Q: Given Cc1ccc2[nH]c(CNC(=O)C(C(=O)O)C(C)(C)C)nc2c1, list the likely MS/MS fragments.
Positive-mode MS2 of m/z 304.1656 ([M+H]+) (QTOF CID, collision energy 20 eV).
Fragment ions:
304.166 [100] | 162.103 [94] | 260.176 [74] | 145.076 [44] | 188.082 [20] |
286.155 [9] | 230.094 [3]
